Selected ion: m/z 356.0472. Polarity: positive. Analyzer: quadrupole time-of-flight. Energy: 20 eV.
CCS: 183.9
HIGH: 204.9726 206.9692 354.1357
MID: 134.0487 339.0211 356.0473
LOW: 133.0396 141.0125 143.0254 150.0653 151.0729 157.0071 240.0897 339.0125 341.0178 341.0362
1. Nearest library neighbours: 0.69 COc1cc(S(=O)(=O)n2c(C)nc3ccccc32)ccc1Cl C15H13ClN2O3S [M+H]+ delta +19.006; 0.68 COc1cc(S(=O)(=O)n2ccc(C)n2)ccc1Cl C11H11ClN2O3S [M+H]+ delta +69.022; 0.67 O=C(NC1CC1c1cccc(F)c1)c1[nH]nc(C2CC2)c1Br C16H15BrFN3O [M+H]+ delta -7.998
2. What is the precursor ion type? [M+H]+
3. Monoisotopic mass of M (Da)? 355.0394
4. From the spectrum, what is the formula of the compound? C14H14ClN3O4S
5. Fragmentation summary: 339.0211 C14H12ClN2O4S+; 204.9726 C7H6ClO3S+; 133.0396 C7H5N2O+
6. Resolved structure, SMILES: COc1ccc(S(=O)(=O)Nc2cccc(NC(N)=O)c2)cc1Cl
